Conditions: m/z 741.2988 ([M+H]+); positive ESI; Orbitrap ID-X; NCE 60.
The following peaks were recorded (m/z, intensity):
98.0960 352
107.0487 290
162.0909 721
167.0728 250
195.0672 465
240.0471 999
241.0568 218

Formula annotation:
C37H48N4O8S2
Give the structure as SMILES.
C(CC)CC1(CCCC)CN(c2ccccc2)c2cc(SC)c(OCC(=O)NC(C(=O)NC(CC)C(=O)O)c3ccc(O)cc3)cc2S(=O)(=O)N1
Compound:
Odevixibat
